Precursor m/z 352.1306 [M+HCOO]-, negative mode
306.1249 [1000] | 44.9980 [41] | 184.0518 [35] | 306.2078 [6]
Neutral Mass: 307.1321
Formula: C18H17N3O2
Fragments: 306.1249 C18H16N3O2-, 184.0518 C10H6N3O-
Rdbe: 12
Groups: amide, methoxy, benzene ring, pyrazole
Smiles: c1c(CC(=O)Nc2ccc(-c3ccn[nH]3)cc2)cccc1OC
Instrument: Orbitrap ID-X
Collision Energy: NCE 15
